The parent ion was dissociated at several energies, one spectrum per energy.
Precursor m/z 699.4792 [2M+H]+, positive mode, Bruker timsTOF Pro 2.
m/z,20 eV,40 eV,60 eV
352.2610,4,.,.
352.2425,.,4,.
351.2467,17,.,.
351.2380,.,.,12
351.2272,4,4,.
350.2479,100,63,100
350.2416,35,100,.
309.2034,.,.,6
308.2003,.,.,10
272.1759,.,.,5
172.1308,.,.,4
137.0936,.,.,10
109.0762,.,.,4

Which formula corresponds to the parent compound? C19H31N3O3. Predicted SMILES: Cc1nn(C(C)C)c(C)c1CC(=O)N1CCC2(CC1)CC(O)CCO2.
